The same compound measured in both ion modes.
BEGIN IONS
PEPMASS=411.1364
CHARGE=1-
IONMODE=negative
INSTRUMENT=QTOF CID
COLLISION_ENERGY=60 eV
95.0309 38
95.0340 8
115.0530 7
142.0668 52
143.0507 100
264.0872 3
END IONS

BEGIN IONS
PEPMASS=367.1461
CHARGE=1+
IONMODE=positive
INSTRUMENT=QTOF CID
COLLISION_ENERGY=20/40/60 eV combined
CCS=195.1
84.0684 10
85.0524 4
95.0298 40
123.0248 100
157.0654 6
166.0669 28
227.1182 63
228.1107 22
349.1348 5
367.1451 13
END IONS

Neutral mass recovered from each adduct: 366.1382 from 411.1364 as [M+HCOO]-; 366.1388 from 367.1461 as [M+H]+.
1. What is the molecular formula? C21H19FN2O3
2. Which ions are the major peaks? from the [M+H]+ precursor, 227.1182 C14H15N2O+; 166.0669 C9H9FNO+; 123.0248 C7H4FO+; 95.0298 C6H4F+; 84.0684 C4H8N2+
3. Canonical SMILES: O=C(COc1ccc2ccccc2c1)NCCNC(=O)c1ccc(F)cc1
